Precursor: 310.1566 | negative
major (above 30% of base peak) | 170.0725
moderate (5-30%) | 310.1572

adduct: [M-H]-
neutral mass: 311.1634
candidate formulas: C11H21N9S (-0.6 ppm), C18H21N3O2 (+1.6 ppm), C10H25N5O4S (+3.7 ppm), C16H26NO3P (-3.7 ppm); 25 CHNOPSFCl formulas within 10 ppm
formula: C18H21N3O2
smiles: N(C(=O)C1CCOC(CC)C1)c1ccc(-c2ncccn2)cc1
instrument: Bruker timsTOF Pro 2
collision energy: 40 eV
ccs: 183.3
